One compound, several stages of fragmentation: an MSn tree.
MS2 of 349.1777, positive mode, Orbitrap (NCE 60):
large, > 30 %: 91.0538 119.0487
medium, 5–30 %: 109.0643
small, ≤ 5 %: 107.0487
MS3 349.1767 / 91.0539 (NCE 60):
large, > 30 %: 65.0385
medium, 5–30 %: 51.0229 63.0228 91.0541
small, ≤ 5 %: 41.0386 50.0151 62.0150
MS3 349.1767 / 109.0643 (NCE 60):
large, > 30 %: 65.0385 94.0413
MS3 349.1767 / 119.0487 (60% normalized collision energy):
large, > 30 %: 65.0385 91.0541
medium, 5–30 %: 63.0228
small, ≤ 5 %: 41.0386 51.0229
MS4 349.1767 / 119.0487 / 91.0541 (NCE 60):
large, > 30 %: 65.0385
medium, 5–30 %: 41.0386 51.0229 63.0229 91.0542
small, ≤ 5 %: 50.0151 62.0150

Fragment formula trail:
C19H21N6O+, minus C12H14N6O gives C7H7+
C19H21N6O+, minus C11H14N6 gives C8H7O+, minus CO gives C7H7+
Which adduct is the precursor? [M+H]+. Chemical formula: C19H20N6O. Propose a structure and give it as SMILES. c1cnn(-c2cc(N3CCN(C(=O)c4ccccc4C)CC3)ncn2)c1.
